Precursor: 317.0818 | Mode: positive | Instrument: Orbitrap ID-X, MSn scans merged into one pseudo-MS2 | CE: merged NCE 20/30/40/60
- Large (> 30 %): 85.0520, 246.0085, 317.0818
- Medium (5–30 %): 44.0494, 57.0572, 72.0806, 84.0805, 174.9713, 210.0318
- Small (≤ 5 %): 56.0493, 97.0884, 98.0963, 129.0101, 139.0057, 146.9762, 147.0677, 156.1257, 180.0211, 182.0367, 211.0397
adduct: [M+H]+
formula: C14H18Cl2N2O2
smiles: c1(OCC(=O)NCCN2CCCC2)ccc(Cl)cc1Cl
